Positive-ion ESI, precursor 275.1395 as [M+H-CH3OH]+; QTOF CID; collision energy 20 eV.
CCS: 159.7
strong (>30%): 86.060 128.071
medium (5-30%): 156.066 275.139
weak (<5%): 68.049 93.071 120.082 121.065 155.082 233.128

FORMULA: C16H22N2O4
NAME: (2R,4R)-1-acetyl-4-hydroxy-N-{[2-(methoxymethyl)phenyl]methyl}pyrrolidine-2-carboxamide
SMILES: COCc1ccccc1CNC(=O)C1CC(O)CN1C(C)=O
